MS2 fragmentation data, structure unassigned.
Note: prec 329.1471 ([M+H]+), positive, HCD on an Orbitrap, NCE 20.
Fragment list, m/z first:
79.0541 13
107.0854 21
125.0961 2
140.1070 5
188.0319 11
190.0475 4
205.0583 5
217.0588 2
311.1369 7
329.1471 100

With [M+H]+ as the ion type, we get M = 329.1471 - 1.0073 = 328.1398.
Elemental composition C16H19F3N2O2 (-0.1 ppm, RDBE 7), picked from 27 formulas within 5 ppm.
Subformula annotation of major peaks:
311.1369 C16H18F3N2O+, loss of water (H2O)
205.0583 C8H8F3N2O+, loss of C8H12O
190.0475 C8H7F3NO+, loss of C8H13NO
188.0319 C8H5F3NO+, loss of C8H15NO
140.1070 C8H14NO+, loss of C8H6F3NO
107.0854 C8H11+, loss of C8H9F3N2O2
79.0541 C6H7+, loss of C10H13F3N2O2
Which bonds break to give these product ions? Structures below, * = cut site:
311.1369 *C1CCN(C(=O)c2ccc(C(F)(F)F)nc2C)C12CCCC2
205.0583 *N(*)C(=O)c1ccc(C(F)(F)F)nc1C
190.0475 *C(=O)c1ccc(C(F)(F)F)nc1C
188.0319 *C(=O)c1ccc(C(F)(F)F)nc1C
So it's Cc1nc(C(F)(F)F)ccc1C(=O)N1CCC(O)C12CCCC2, which fits C16H19F3N2O2.
